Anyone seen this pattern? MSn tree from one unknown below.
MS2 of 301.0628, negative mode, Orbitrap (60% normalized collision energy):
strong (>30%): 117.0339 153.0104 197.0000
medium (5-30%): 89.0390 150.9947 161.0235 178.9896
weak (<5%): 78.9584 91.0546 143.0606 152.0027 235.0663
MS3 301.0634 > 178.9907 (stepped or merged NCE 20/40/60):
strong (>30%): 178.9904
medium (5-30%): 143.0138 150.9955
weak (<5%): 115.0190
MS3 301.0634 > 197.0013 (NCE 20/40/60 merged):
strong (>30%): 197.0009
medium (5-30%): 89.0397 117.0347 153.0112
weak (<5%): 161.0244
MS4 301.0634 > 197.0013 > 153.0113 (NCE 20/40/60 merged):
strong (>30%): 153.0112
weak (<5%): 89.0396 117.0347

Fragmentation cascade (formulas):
C17H14ClO3- -(C8H10O)-> C9H4ClO2-
C17H14ClO3- -(C8H8)-> C9H6ClO3- -(CO2)-> C8H6ClO-
Adduct	[M-H]-
Formula	C17H15ClO3
Smiles	c1c(C=CC(=O)OCCc2ccccc2)ccc(Cl)c1O
